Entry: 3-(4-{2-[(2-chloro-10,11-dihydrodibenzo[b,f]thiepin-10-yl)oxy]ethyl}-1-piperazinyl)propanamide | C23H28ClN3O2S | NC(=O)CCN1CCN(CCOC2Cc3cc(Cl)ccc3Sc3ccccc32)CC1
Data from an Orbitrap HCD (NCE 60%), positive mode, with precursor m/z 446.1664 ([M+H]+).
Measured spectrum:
ProductMz    rel. int.    label
143.118      3            C7H15N2O+
209.042      3            C14H9S+
210.050      97           C14H10S+
212.039      20           C14H9Cl+
245.019      100          C14H10ClS+
